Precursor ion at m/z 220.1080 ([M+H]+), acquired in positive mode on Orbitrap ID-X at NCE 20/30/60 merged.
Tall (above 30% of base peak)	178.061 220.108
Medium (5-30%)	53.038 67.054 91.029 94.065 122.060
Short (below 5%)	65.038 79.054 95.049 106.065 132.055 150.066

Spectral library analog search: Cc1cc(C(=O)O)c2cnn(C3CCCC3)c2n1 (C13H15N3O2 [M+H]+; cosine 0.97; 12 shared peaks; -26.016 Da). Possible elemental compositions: C11H13N3O2 (-0.2 ppm), C6H14ClN7 (+3.7 ppm). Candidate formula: C11H13N3O2. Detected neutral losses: C3H6 (propene) to 178.061. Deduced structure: Cc1cc(C(=O)O)c2cnn(C(C)C)c2n1. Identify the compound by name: 1-Isopropyl-6-methyl-1H-pyrazolo[3,4-b]pyridine-4-carboxylic acid.
